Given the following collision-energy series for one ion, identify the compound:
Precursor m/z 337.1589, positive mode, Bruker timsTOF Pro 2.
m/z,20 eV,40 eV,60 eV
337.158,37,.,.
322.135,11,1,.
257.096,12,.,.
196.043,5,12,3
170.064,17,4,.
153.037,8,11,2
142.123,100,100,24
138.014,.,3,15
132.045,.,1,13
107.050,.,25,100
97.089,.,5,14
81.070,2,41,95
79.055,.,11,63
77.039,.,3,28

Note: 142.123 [C8H16NO+] is the top peak at low CE, replaced by 107.050 [C7H7O+] once the energy is high.
What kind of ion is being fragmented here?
[M+H]+
For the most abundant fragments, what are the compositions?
322.135 C16H22N2O3S+, 257.096 C11H17N2O3S+, 196.043 C9H10NO2S+, 170.064 C8H12NOS+, 153.037 C8H9OS+, 142.123 C8H16NO+, 138.014 C7H6OS+, 132.045 C8H6NO+
Give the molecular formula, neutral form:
C17H24N2O3S
Proposed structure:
CS(=O)c1ccc(CNC(=O)N2CCOC3(CCCC3)C2)cc1
